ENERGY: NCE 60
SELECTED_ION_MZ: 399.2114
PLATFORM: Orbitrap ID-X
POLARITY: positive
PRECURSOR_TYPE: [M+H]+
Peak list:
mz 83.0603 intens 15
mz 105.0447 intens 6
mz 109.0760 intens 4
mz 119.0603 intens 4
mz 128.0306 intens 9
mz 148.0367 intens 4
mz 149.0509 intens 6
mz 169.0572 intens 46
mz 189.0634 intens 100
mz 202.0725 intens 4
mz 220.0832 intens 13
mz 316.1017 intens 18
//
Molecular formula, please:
C18H25F3N6O
SMILES:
CCCN(CCC)C(=O)c1cc2n(n1)C(C(F)(F)F)CC(c1cnn(C)c1)N2
